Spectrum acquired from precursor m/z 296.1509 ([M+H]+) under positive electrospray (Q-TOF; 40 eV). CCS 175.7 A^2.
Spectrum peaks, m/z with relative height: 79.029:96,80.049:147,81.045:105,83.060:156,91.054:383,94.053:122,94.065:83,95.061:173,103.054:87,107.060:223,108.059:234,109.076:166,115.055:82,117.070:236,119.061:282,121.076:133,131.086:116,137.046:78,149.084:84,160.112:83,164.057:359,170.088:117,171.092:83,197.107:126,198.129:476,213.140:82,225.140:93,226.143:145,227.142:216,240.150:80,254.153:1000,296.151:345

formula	C16H17N5O
smiles	O=c1[nH]nc2ccc(N3CCC(c4ccccc4)CC3)nn12
